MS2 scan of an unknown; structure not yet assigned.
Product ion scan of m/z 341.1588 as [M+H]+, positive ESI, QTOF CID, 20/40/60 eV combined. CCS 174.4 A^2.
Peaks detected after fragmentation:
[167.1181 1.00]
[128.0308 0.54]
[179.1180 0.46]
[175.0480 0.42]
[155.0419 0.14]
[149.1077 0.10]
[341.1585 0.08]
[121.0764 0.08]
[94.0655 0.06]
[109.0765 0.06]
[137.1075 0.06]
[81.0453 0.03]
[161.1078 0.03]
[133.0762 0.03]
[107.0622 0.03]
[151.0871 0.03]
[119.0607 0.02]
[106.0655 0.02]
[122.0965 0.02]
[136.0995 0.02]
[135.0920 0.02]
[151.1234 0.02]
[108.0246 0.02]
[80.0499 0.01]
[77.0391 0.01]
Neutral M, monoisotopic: 340.1511
What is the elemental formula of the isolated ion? C16H20F3N4O+
Write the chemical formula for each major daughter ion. 179.1180 C10H15N2O+; 167.1181 C9H15N2O+; 128.0308 C6H4F2N+
Give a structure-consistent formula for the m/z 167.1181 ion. C9H15N2O+
Precursor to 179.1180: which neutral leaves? C6H5F3N2
Neutral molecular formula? C16H19F3N4O
Compute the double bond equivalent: 8
Structural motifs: aniline nitrogen, pyridine, pyrazole, trifluoromethyl
Inferred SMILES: CCn1cc(C2OCCC2CNc2ncccc2C(F)(F)F)cn1
